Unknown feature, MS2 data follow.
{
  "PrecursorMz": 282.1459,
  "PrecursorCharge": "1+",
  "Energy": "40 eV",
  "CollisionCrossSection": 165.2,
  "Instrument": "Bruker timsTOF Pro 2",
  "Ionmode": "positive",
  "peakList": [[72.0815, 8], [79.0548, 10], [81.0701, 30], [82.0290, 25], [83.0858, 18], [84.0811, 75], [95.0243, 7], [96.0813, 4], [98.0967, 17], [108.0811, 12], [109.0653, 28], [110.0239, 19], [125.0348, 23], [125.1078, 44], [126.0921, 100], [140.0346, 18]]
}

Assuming [M+H]+, subtracting the adduct gives 282.1459 - 1.0073 = 281.1386 Da for the neutral.
Against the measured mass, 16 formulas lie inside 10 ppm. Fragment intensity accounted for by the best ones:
C13H19N3O4 +3.8 ppm, 100%
C11H21F2N3OS +4.6 ppm, 89%
C11H16FN7O -5.0 ppm, 86%
C13H19F4NO -5.9 ppm, 75%
C8H17F2N7O2 -9.1 ppm, 85%
Annotation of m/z 125.0348 as C5H5N2O2+ requires C13H19N3O4; C11H21F2N3OS cannot supply it.
Formula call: C13H19N3O4 | +3.8 ppm | RDBE 6
So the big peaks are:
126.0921 C7H12NO+, loss of C6H8N2O3
125.1078 C7H13N2+, loss of C6H7NO4
125.0348 C5H5N2O2+, loss of C8H15NO2
109.0653 C7H9O+, loss of C6H11N3O3
84.0811 C5H10N+, loss of C8H10N2O4; tetrahydropyridinium (piperidine type)
82.0290 C4H4NO+, loss of C9H16N2O3
81.0701 C6H9+, loss of C7H11N3O4
Fragment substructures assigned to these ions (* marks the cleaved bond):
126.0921 *C1CCC(=O)NC1(C)C
125.0348 *Cc1nocc1C(=O)N*
82.0290 *Cc1nocc1*
Conclusion: N-(2,2-dimethyl-6-oxopiperidin-3-yl)-3-(methoxymethyl)-1,2-oxazole-4-carboxamide, C13H19N3O4, COCc1nocc1C(=O)NC1CCC(=O)NC1(C)C.
